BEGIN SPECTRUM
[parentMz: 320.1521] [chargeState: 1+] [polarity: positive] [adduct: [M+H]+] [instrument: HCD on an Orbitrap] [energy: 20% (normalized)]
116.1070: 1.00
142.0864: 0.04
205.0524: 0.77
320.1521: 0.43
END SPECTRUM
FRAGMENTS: 205.0524 C9H6FN4O+; 142.0864 C7H12NO2+; 116.1070 C6H14NO+
FORMULA: C15H18FN5O2
RDBE: 9
SMILES: C(=O)(Nc1ccn(-c2ncccc2F)n1)N1CCCOCC1C
